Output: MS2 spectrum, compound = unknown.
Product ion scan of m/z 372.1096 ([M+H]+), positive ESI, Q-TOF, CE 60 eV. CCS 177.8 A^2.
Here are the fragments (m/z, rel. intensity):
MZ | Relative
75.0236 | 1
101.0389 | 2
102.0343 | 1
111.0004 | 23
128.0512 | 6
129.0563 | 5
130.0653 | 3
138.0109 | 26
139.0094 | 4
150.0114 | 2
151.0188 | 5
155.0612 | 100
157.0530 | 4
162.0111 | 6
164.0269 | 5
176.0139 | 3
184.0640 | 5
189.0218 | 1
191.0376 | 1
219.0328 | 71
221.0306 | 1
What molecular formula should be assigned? C17H17ClF3N3O
In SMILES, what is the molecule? Cc1cn(-c2ccccc2Cl)nc1C(=O)N1CCCC(C(F)(F)F)C1
